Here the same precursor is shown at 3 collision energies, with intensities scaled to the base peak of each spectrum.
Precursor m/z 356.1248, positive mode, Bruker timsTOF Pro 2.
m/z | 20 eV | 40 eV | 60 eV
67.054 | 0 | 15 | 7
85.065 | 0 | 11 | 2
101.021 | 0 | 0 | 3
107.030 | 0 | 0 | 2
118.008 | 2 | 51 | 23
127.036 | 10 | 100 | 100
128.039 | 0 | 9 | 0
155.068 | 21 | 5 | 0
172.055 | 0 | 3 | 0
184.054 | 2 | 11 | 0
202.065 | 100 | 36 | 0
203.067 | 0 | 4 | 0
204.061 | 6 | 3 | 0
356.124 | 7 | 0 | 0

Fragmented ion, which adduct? [M+H]+
Propose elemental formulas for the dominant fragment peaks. 184.054 C7H10N3OS+; 155.068 C9H9F2+; 127.036 C7H5F2+; 118.008 C2H4N3OS+; 85.065 C5H9O+; 67.054 C5H7+
Predicted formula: C16H19F2N3O2S
Structure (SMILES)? CCC(Sc1n[nH]c(=O)n1CC1CCCO1)c1ccc(F)cc1F
